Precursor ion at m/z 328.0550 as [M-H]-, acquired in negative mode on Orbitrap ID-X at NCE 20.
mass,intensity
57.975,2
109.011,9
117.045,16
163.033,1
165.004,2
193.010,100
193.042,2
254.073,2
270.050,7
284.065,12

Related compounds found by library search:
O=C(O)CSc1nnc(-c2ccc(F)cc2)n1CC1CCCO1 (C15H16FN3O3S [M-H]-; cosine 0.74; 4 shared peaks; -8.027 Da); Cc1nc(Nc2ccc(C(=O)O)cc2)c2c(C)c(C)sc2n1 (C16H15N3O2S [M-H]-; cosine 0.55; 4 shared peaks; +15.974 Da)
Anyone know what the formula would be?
C16H12FN3O2S
What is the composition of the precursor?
C16H11FN3O2S-
Losses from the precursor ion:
CO2 (carbon dioxide) to 284.065
Suggested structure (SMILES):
O=C(O)CSc1nnc(-c2ccc(F)cc2)n1-c1ccccc1
